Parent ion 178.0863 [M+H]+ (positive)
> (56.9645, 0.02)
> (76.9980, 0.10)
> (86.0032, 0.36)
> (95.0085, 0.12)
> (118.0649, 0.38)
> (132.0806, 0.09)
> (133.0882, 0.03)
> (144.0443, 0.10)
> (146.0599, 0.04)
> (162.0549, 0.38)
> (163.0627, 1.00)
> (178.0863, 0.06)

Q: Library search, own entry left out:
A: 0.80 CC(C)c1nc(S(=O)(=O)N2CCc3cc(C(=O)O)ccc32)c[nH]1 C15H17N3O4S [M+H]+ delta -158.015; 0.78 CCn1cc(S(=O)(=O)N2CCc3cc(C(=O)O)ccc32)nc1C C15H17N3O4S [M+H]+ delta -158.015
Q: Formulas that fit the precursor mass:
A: C10H11NO2 (+0.3 ppm)
Q: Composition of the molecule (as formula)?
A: C10H11NO2
Q: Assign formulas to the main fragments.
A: 163.0627 C9H9NO2+, 162.0549 C9H8NO2+, 118.0649 C8H8N+
Q: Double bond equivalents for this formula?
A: 6
Q: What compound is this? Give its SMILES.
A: CN1CCc2cc(C(=O)O)ccc21
Q: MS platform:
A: Orbitrap ID-X
Q: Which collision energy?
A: NCE 45%
